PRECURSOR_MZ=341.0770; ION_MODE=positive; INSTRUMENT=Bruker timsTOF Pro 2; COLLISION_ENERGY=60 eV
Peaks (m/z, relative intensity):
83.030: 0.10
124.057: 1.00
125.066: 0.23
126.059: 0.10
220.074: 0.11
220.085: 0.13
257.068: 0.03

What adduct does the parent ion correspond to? [M+H]+. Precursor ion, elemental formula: C15H15F2N2O3S+. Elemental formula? C15H14F2N2O3S. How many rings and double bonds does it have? 9. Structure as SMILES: CC(=O)Nc1cc(S(=O)(=O)Nc2cc(F)ccc2C)ccc1F. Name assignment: N-{2-fluoro-5-[(5-fluoro-2-methylphenyl)sulfamoyl]phenyl}acetamide.
